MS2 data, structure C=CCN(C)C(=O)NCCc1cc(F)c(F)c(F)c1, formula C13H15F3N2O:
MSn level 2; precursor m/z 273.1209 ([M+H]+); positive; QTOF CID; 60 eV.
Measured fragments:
S (over 30%) | 99.023; 119.030
M (5 to 30%) | 72.081 [C4H10N+]; 83.030; 93.014 [C6H2F+]; 98.015; 109.046; 113.021; 133.027 [C6H4F3+]; 137.019 [C8H3F2+]; 139.036; 147.035; 157.027 [C8H4F3+]
W (up to 5%) | 70.065 [C4H8N+]; 127.036; 159.043 [C8H6F3+]
